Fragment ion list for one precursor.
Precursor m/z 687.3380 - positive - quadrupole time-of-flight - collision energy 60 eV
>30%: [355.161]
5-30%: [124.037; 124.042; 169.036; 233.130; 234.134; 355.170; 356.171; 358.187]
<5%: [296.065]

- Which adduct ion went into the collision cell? [2M+Na]+
- What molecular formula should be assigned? C18H24N2O4
- Annotation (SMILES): CC1CC(CO)CCN1C(=O)Cc1ccc(N2CCOC2=O)cc1
